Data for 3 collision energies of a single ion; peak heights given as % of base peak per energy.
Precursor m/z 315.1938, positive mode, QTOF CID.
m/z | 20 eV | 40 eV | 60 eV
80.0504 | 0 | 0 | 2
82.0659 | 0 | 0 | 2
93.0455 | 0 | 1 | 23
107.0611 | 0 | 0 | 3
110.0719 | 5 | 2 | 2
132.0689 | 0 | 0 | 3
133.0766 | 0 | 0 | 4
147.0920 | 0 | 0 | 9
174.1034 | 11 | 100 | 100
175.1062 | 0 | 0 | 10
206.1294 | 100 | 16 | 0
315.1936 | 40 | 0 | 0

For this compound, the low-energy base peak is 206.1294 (C11H16N3O+) and the high-energy base peak is 174.1034 (C10H12N3+).
How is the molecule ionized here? [M+H]+
Main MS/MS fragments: 206.1294 C11H16N3O+; 174.1034 C10H12N3+; 93.0455 C5H5N2+
Formula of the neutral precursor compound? C16H22N6O
Molecular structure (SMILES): COC1CC(c2nnc3n2CCC3)N(c2ncc(C)c(C)n2)C1
